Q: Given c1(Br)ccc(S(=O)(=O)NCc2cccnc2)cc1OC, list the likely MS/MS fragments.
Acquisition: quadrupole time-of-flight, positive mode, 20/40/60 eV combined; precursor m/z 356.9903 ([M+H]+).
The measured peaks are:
strong (>30%): 79.0416 107.0609 356.9914
medium (5-30%): 80.0490 92.0494 93.0574 137.0612
CCS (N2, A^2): 176.6
